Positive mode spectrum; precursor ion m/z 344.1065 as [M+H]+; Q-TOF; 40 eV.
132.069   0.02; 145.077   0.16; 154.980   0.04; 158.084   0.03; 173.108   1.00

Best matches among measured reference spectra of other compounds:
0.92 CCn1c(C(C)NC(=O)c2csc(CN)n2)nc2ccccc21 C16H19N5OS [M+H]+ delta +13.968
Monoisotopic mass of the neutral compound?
343.0991
Formula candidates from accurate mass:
C17H17N3O3S (+0.5 ppm), C12H20F3N3OS2 (-2.2 ppm), C14H15F6NO2 (-4.3 ppm), C13H19ClN5O2P (+8.0 ppm); 75 CHNOPSFCl formulas within 10 ppm
Formula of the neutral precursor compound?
C17H17N3O3S
Identify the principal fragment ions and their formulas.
173.108 C11H13N2+; 154.980 C6H3O3S+; 145.077 C9H9N2+
What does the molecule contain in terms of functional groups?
carboxylic acid, amide, benzene ring, thiophene, imidazole
Exam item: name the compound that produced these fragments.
5-{[2-(1-ethyl-1H-1,3-benzodiazol-2-yl)ethyl]carbamoyl}thiophene-2-carboxylic acid
Q: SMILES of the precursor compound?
CCn1c(CCNC(=O)c2ccc(C(=O)O)s2)nc2ccccc21
